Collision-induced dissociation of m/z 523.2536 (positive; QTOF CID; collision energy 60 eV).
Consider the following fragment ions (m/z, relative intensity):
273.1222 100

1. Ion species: [2M+Na]+
2. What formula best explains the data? C13H18N2O3
